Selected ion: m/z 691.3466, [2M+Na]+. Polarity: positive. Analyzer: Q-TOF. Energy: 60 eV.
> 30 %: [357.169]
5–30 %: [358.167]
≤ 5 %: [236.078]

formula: C20H22N4O
fragments: 357.169 C20H22N4NaO+
smiles: CN(Cc1ccccc1)C(=O)NCCc1ccn(-c2ccccc2)n1
